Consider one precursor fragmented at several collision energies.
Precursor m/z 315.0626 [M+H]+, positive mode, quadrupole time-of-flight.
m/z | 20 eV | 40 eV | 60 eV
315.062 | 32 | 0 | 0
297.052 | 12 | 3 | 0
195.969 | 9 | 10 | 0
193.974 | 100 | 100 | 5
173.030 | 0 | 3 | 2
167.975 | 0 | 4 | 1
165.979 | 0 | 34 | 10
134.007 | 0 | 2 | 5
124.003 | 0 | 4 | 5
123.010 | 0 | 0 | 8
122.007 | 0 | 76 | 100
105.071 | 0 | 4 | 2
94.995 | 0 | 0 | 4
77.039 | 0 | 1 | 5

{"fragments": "297.052 C16H13N2S2+; 193.974 C8H4NOS2+; 165.979 C7H4NS2+", "formula": "C16H14N2OS2", "smiles": "Cc1ccc(C)c(NC(=O)c2csc(-c3cccs3)n2)c1"}
